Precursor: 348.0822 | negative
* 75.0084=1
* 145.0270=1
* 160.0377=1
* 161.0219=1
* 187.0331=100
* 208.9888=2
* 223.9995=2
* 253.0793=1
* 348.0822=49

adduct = [M-H]-
neutral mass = 349.0885
formula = C19H15N3O2S
smiles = Cc1cccc2sc(N(Cc3ccccc3)C(=O)c3ccno3)nc12
instrument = Orbitrap ID-X
collision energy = stepped or merged NCE 20/45/60
